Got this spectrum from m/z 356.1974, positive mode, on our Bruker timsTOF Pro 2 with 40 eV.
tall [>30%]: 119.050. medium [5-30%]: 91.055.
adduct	[M+H]+
neutral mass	355.1896
candidate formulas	C20H25N3O3 (+1.5 ppm), C15H31FNO5P (-6.4 ppm), C10H29N9OS2 (-9.9 ppm); 45 CHNOPSFCl formulas within 10 ppm
formula	C20H25N3O3
fragments	119.050 C8H7O+, 91.055 C7H7+
rdbe	10
groups	amide; benzene ring; piperidine
smiles	Cc1ccc(C(=O)N2CCCCC2c2nnc(C3CCOCC3)o2)cc1
